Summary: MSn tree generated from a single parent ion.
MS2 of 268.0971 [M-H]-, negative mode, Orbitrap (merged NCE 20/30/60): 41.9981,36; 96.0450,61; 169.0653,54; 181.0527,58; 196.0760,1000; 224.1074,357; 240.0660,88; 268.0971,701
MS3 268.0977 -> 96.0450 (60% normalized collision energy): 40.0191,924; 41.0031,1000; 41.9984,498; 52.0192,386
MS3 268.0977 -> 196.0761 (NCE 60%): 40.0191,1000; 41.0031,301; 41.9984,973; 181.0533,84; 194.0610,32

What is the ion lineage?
C16H14NO3- -(C11H8O2)-> C5H6NO-
C16H14NO3- -(C3H4O2)-> C13H10NO-
Top-ranked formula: C16H15NO3
Q: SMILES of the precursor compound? O=C(NC1(C(=O)O)CCC1)c1ccc2ccccc2c1
